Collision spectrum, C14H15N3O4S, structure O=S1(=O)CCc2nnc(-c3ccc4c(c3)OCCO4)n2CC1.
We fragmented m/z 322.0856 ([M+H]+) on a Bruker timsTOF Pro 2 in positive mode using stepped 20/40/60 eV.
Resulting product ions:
S >30%: 322.086
M 5-30%: 202.098 230.093 256.109 174.067 162.056 258.124 217.085
W <5%: 146.072 200.083 161.059 188.072
